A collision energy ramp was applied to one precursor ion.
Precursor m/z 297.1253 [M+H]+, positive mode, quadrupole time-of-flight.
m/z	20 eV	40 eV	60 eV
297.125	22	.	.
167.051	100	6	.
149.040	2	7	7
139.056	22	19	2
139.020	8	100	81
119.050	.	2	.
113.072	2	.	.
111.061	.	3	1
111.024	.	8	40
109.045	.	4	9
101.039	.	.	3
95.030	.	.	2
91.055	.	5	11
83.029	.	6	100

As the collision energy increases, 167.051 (C9H8FO2+) gives way to 83.029 (C5H4F+) as the dominant ion.
1. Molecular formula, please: C14H17FN2O4
2. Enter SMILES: C(N)(=O)C1(O)CCN(C(=O)c2cccc(F)c2OCC)C1
